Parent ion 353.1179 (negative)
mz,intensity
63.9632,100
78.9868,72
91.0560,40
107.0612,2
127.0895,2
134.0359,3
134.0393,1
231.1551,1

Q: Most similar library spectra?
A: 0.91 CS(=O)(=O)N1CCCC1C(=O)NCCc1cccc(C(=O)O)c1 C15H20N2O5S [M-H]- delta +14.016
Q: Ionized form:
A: [M-H]-
Q: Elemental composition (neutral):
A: C16H22N2O5S
Q: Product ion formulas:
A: 91.0560 C7H7-, 78.9868 CH3O2S-, 63.9632 O2S-
Q: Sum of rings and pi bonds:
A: 7
Q: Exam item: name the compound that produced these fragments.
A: 3-{2-[(1-methanesulfonylpiperidin-2-yl)formamido]ethyl}benzoic acid
Q: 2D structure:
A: CS(=O)(=O)N1CCCCC1C(=O)NCCc1cccc(C(=O)O)c1
Q: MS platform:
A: Bruker timsTOF Pro 2
Q: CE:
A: 60 eV
Q: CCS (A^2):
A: 178.2
